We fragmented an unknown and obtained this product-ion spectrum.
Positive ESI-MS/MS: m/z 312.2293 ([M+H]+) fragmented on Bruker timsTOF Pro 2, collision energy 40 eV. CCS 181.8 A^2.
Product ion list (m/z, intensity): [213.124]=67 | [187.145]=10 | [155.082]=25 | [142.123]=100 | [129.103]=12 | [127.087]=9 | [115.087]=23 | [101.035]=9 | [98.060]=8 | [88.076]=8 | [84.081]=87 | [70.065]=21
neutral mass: 311.2209
precursor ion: C16H30N3O3+
fragments: 213.124 C10H17N2O3+; 155.082 C7H11N2O2+; 142.123 C8H16NO+; 115.087 C5H11N2O+; 84.081 C5H10N+
formula: C16H29N3O3
rdbe: 4
groups: amide; tertiary amine; urea; morpholine
smiles: CC1COC(C)(C)CN1CC(=O)NC(=O)NC1CCCCC1
